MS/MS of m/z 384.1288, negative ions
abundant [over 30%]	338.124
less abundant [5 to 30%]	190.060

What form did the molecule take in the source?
[M+HCOO]-
What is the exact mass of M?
339.1307
Possible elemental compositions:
C15H16F3N5O (-0.3 ppm), C17H22FNO3S (+0.5 ppm), C15H24F3NS2 (+1.1 ppm); 24 CHNOPSFCl formulas within 5 ppm
What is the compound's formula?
C15H16F3N5O
Predicted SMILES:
C1c2cc(C(F)(F)F)nn2CCN1C(=O)Nc1cc(C)nc(C)c1
MS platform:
Orbitrap ID-X
CE:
NCE 15%
